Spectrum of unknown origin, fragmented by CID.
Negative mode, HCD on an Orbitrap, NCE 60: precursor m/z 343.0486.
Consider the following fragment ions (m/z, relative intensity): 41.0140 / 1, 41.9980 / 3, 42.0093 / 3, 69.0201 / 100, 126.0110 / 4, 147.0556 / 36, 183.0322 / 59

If [M+Cl]- is correct, the neutral compound is 343.0486 - 34.9694 = 308.0792 Da.
Accurate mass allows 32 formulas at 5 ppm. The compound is C12H13ClN6O2 (+1.1 ppm, 9 rings plus double bonds).
What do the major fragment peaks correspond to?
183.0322 C8H8ClN2O-, loss of C4H5ClN4O
126.0110 C6H5ClN-, loss of C6H8ClN5O2
69.0201 CHN4-, loss of C11H12Cl2N2O2
41.9980 CNO-, loss of C11H13Cl2N5O; cyanate
Interpreted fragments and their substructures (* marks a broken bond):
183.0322 *Nc1ccc(Cl)c(C(=O)NC)c1
126.0110 *Nc1ccc(Cl)c(*)c1
69.0201 *n1cnnn1
Result: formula C12H13ClN6O2, SMILES CNC(=O)c1cc(NC(=O)CCn2cnnn2)ccc1Cl
Remember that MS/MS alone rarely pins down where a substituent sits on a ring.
